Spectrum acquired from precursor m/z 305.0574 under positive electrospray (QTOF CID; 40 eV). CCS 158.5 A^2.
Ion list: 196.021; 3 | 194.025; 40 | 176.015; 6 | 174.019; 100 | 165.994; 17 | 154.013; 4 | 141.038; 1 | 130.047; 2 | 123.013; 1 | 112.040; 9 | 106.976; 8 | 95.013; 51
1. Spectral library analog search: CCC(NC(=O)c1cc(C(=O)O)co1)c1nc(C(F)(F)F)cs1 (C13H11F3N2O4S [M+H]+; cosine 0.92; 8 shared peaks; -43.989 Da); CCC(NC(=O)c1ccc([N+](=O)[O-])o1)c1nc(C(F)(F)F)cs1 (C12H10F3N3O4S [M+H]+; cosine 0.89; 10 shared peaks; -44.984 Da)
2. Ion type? [M+H]+
3. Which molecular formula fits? C12H11F3N2O2S
4. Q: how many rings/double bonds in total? 7
5. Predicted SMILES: c1ccoc1C(=O)NC(CC)c1nc(C(F)(F)F)cs1
